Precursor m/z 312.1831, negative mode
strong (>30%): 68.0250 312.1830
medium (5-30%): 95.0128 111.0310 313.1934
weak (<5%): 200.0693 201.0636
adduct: [M-H]-
neutral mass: 313.1903
formula: C17H23N5O
fragments: 200.0693 C10H8N4O-, 111.0310 C3H3N4O-, 95.0128 C3HN3O-, 68.0250 C2H2N3-
name: N-({2-[(azepan-1-yl)methyl]phenyl}methyl)-1H-1,2,3-triazole-4-carboxamide
smiles: O=C(NCc1ccccc1CN1CCCCCC1)c1c[nH]nn1
instrument: Bruker timsTOF Pro 2
collision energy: 40 eV
ccs: 180.5
